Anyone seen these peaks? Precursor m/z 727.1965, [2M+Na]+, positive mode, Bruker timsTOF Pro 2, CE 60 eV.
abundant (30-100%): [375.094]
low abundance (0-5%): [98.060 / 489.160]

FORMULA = C17H15F3N2O3
SMILES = CN1CC(NC(=O)c2ccc(-c3cccc(C(F)(F)F)c3)o2)CC1=O
NAME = N-(1-methyl-5-oxopyrrolidin-3-yl)-5-[3-(trifluoromethyl)phenyl]furan-2-carboxamide
